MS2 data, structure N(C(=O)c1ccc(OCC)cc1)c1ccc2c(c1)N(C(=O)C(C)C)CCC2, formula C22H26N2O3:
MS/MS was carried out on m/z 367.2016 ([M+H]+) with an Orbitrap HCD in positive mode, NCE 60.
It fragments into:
95.0489 7
121.0281 88
122.0597 4
132.0805 8
147.0550 6
147.0915 3
149.0594 100
150.0911 12
175.0864 10
297.1593 3
